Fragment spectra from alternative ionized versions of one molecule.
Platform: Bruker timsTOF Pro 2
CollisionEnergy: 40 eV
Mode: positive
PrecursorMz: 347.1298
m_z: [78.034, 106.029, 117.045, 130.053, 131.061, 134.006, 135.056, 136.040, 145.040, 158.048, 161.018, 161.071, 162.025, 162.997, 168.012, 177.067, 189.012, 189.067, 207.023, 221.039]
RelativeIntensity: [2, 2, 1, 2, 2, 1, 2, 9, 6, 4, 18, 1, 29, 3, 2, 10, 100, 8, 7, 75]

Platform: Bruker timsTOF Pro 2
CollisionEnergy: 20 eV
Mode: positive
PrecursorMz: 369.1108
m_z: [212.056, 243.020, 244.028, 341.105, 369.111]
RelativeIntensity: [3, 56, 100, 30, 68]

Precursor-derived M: 346.1225 from 347.1298 as [M+H]+, 346.1216 from 369.1108 as [M+Na]+.
Determine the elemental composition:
C15H18N6O2S
Peak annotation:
from the [M+Na]+ precursor, 244.028 C10H6N5OS+; 243.020 C10H8N2NaO2S+
Translate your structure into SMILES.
COC(=O)c1cccn2cc(CSc3nnnn3CC(C)C)nc12
Identify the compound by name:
methyl 2-({[1-(2-methylpropyl)-1H-1,2,3,4-tetrazol-5-yl]sulfanyl}methyl)imidazo[1,2-a]pyridine-8-carboxylate
